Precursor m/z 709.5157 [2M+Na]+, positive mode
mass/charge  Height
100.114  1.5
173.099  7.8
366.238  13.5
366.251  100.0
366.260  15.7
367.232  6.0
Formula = C21H33N3O
Groups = amide; tertiary amine; benzene ring; piperazine
Smiles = CCN1CCN(CCC(=O)NC(C)c2ccc3c(c2)CCCC3)CC1
Instrument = Bruker timsTOF Pro 2
Collision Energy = 60 eV
Ccs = 278.9
